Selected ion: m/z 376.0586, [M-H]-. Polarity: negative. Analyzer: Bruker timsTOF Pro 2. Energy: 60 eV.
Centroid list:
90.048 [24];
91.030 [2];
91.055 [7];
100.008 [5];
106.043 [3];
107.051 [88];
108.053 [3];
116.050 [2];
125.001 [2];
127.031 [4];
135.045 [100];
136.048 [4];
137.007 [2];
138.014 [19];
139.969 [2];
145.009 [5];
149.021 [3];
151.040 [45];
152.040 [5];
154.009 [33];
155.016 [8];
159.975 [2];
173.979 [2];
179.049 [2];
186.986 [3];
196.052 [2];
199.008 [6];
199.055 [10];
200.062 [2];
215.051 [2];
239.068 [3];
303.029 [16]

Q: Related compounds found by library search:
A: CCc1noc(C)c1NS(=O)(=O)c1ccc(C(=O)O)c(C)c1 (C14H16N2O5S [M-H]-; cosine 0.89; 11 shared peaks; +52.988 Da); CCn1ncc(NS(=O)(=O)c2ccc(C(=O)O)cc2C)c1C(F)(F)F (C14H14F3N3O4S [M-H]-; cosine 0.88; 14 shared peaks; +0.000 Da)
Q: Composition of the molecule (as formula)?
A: C14H14F3N3O4S
Q: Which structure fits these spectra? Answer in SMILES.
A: CCn1ncc(NS(=O)(=O)c2ccc(C(=O)O)c(C)c2)c1C(F)(F)F
Q: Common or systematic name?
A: 4-{[1-ethyl-5-(trifluoromethyl)-1H-pyrazol-4-yl]sulfamoyl}-2-methylbenzoic acid
